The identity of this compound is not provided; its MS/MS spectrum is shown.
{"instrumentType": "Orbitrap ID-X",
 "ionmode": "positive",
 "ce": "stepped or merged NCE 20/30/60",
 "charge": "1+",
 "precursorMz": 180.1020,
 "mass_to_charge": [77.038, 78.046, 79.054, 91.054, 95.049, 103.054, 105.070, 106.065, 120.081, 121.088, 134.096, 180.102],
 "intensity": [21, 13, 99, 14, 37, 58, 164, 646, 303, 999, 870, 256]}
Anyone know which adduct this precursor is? [M+H]+. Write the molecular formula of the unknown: C10H13NO2. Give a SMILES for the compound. Cc1cccc(C)c1NCC(=O)O.
